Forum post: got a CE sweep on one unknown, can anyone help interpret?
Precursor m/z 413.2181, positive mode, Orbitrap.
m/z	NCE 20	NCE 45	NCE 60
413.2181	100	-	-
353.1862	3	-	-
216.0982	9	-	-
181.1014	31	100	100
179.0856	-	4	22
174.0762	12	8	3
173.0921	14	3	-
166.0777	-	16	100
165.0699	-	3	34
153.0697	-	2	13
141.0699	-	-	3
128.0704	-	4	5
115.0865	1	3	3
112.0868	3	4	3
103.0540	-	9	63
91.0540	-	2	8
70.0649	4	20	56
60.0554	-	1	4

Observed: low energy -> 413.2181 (C22H29N4O4+) base peak; high energy -> 166.0777 (C13H10+) base peak.
Q: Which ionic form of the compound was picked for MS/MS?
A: [M+H]+
Q: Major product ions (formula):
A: 181.1014 C14H13+, 179.0856 C14H11+, 174.0762 C7H12NO4+, 166.0777 C13H10+, 165.0699 C13H9+, 103.0540 C8H7+, 70.0649 C4H8N+
Q: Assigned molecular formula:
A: C22H28N4O4
Q: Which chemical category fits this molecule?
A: Benzene and substituted derivatives / Diphenylmethanes
Q: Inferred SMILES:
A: NC(N)=NCCCC(NC(=O)COCC(c1ccccc1)c1ccccc1)C(=O)O
